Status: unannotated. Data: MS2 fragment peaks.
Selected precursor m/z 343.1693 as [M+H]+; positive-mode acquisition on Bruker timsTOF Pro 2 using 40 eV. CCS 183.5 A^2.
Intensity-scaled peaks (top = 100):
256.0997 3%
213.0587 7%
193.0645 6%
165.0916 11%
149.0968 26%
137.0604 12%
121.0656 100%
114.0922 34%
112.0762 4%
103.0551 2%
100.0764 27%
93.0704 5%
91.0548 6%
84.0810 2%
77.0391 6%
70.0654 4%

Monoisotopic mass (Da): 342.1613
Which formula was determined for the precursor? C16H27N2O4S+
Interpreted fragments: 213.0587 C10H13O3S+, 149.0968 C10H13O+, 121.0656 C8H9O+, 114.0922 C6H12NO+, 100.0764 C5H10NO+, 93.0704 C7H9+, 91.0548 C7H7+, 77.0391 C6H5+
What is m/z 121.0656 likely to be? C8H9O+
Loss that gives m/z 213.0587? C6H14N2O
Identify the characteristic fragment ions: 100.0764 = methylene-morpholinium, 77.0391 = phenyl
Formula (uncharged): C16H26N2O4S
Hydrogen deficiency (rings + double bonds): 5
Groups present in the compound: tertiary amine; sulfonamide; benzene ring; morpholine
Proposed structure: CCOc1cc(C)c(S(=O)(=O)NCCN2CCOCC2)cc1C
